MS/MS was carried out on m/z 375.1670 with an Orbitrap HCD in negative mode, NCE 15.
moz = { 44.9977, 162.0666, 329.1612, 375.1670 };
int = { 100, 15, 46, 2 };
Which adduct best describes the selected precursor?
[M+HCOO]-
Elemental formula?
C17H22N4O3
Write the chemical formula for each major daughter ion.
329.1612 C17H21N4O3-, 162.0666 C8H8N3O-
What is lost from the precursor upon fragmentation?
CH2O2 (formic acid from the adduct) to 329.1612
What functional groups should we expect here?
methoxy, urea, benzene ring, pyrazole
Enter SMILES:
c1(OC)cc(NC(=O)NC2CCc3[nH]ncc3C2)ccc1OCC
